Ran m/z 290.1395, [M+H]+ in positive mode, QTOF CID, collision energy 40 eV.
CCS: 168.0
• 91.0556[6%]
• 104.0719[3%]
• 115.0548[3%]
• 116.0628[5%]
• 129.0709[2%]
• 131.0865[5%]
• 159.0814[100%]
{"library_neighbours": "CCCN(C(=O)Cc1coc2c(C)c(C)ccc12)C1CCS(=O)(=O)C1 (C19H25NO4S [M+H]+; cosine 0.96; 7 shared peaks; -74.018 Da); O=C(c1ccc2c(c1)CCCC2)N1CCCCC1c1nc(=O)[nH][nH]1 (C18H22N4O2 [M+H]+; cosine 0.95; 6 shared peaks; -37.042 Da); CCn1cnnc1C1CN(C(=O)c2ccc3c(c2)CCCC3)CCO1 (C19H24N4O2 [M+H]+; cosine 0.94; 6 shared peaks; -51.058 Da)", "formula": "C16H19NO4", "smiles": "COC(=O)C(C)NC(=O)Cc1coc2cc(C)c(C)cc12"}
